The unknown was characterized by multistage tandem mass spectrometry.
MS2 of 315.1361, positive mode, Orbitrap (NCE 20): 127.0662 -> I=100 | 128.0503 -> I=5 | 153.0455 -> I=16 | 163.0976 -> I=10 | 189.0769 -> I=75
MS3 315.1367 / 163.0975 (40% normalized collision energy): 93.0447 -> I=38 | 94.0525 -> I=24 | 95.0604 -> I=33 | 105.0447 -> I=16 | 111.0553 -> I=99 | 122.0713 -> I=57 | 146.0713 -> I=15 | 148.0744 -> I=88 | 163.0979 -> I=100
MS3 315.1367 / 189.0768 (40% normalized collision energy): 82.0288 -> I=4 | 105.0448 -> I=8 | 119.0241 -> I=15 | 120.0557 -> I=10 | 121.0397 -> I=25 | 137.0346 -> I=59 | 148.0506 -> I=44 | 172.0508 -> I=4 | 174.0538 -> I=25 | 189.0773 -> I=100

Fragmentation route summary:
C15H16FN6O+, minus C7H5FN2O gives C8H11N4+
C15H16FN6O+, minus C6H7FN2 gives C9H9N4O+
ADDUCT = [M+H]+
FORMULA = C15H15FN6O
SMILES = Cc1nn(C)c2ncc(NC(=O)NCc3ncccc3F)cc12
